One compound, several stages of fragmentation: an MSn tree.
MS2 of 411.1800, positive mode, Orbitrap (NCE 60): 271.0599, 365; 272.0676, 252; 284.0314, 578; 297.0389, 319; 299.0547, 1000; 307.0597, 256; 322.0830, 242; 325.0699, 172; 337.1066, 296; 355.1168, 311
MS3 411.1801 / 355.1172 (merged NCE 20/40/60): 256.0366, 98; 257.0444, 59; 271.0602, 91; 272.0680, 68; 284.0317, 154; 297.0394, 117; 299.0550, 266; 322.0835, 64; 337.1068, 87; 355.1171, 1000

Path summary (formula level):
C24H27O6+, minus C4H8 gives C20H19O6+
ADDUCT	[M+H]+
FORMULA	C24H26O6
SMILES	COc1c(O)cc2oc3cc(O)c4c(c3c(=O)c2c1CC=C(C)C)OC(C)(C)CC4
NAME	1-Isomangostin
REPORTED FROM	Garcinia mangostana
